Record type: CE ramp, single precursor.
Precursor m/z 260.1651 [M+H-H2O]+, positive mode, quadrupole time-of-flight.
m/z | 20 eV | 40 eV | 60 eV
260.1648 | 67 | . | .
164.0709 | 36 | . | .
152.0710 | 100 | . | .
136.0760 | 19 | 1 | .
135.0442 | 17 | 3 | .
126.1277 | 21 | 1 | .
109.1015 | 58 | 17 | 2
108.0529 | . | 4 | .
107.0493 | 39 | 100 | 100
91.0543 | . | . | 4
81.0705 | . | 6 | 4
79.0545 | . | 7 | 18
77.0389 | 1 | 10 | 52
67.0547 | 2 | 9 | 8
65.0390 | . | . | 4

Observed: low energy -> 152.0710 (C8H10NO2+) base peak; high energy -> 107.0493 (C7H7O+) base peak.
FORMULA	C16H23NO3
SMILES	CC(O)(CNC(=O)Cc1cccc(O)c1)C1CCCC1
